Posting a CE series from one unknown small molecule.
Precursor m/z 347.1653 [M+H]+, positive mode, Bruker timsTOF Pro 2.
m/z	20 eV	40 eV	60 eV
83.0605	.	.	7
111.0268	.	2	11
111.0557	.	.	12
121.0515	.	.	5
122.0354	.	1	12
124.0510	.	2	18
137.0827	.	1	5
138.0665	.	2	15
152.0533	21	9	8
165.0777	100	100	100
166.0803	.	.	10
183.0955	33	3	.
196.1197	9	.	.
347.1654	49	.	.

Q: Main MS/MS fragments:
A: 183.0955 C9H15N2S+, 165.0777 C7H9N4O+, 152.0533 C8H10NS+, 124.0510 C5H6N3O+, 122.0354 C5H4N3O+, 111.0557 C5H7N2O+, 111.0268 C6H7S+
Q: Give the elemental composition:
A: C16H22N6OS
Q: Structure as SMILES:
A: Cc1nc2c(s1)C(N(C)C(=O)Nc1cncnc1N(C)C)CCC2
